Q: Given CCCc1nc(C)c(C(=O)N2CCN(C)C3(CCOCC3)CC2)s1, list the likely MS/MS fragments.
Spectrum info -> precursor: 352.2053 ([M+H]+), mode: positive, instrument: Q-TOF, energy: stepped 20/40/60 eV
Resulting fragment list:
Major, > 30 %: 140.053,168.048,211.091,225.106,352.206
Moderate, 5–30 %: 196.067,242.133,254.133,321.164
Minor, ≤ 5 %: 70.996,81.070
Ion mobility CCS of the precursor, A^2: 183.2
